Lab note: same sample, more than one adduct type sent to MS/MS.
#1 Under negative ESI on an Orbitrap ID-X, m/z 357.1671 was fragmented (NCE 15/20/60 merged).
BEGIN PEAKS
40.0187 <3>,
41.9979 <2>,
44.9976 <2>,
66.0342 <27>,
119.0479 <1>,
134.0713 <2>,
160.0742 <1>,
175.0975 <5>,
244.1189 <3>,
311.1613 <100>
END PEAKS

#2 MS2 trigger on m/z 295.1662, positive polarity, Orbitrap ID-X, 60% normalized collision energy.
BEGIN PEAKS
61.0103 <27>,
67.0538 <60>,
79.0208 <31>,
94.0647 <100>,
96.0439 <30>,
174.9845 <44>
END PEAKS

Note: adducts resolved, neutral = 312.1689 from 357.1671 as [M+HCOO]-, 312.1695 from 295.1662 as [M+H-H2O]+.
Top-ranked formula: C16H20N6O. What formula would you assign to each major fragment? from the [M+HCOO]- precursor, 311.1613 C16H19N6O-, 175.0975 C9H11N4-, 66.0342 C4H4N-. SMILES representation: c1cccn1CCNC(=O)c1cc(-c2c(C)nn(C)c2C)n[nH]1.
